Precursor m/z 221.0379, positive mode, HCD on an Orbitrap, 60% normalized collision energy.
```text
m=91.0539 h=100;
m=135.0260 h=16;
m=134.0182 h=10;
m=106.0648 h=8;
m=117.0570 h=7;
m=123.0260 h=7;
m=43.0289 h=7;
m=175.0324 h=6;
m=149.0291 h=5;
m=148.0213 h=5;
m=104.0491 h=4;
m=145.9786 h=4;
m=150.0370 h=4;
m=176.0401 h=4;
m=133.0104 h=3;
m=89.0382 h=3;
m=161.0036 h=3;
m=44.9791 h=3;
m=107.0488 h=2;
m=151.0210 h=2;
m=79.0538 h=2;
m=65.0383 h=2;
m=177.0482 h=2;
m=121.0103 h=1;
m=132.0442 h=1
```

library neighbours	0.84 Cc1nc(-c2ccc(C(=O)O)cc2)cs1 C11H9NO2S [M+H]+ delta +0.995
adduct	[M+H]+
neutral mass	220.0306
candidate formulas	C10H8N2O2S (-0.1 ppm), C10H5F5 (-2.4 ppm), C8H10FO4P (+2.5 ppm), C7H12ClF3S (+2.7 ppm); 11 CHNOPSFCl formulas within 5 ppm
formula	C10H8N2O2S
precursor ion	C10H9N2O2S+
neutral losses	CH2O2 (formic acid (or H2O + CO)) to 175.0324
smiles	Nc1nc(-c2ccc(C(=O)O)cc2)cs1
